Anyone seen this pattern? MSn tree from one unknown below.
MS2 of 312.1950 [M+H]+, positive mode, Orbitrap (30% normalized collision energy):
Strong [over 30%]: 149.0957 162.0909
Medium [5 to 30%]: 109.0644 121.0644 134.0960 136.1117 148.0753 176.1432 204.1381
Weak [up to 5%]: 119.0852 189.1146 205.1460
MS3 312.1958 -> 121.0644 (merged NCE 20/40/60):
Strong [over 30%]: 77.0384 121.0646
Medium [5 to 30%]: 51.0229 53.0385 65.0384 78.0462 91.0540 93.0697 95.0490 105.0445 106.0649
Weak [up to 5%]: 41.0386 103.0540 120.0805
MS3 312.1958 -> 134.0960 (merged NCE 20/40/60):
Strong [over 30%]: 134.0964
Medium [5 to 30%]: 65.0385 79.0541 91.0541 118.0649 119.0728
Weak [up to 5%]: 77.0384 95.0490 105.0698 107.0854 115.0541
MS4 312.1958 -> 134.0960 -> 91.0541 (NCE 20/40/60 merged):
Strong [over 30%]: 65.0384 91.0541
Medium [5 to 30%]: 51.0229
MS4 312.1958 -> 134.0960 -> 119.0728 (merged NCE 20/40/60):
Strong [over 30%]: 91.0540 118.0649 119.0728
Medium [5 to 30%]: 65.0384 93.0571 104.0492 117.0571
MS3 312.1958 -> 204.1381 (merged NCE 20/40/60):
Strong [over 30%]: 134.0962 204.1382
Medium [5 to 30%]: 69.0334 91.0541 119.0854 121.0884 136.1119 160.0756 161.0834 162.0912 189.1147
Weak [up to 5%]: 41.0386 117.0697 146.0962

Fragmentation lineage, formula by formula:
C20H26NO2+ -(C12H17NO)-> C8H9O+
C20H26NO2+ -(C11H14O2)-> C9H12N+ -(C2H5N)-> C7H7+
C20H26NO2+ -(C11H14O2)-> C9H12N+ -(CH3)-> C8H9N+
C20H26NO2+ -(C7H8O)-> C13H18NO+
{"formula": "C20H25NO2", "smiles": "CCC(Oc1cccc(C)c1)C(=O)Nc1c(C)cc(C)cc1C"}
